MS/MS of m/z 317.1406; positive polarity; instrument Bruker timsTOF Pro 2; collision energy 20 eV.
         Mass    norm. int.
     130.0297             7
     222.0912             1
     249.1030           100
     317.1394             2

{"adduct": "[M+H]+", "formula": "C19H16N4O", "fragments": "249.1030 C16H13N2O+; 130.0297 C8H4NO+", "smiles": "c1ccn(Cc2ccc(CNC(=O)c3ccc(C#N)cc3)cc2)n1"}
